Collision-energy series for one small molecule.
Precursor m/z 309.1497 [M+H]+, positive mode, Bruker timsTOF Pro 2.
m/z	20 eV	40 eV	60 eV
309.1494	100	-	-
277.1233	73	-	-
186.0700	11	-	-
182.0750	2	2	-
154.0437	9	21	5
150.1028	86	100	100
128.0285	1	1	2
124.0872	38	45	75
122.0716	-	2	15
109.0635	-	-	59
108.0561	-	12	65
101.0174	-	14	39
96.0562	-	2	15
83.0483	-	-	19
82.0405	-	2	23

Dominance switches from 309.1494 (C13H21N6OS+) to 150.1028 (C8H12N3+) across the collision energy range.
Q: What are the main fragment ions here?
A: 277.1233 C12H17N6S+, 186.0700 C7H12N3OS+, 154.0437 C6H8N3S+, 150.1028 C8H12N3+, 124.0872 C6H10N3+, 122.0716 C6H8N3+, 108.0561 C5H6N3+, 101.0174 C3H5N2S+
Q: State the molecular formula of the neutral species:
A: C13H20N6OS
Q: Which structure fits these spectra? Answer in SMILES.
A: N(c1nc(C(C)OC)ns1)C(C)c1nnc2n1CCCC2
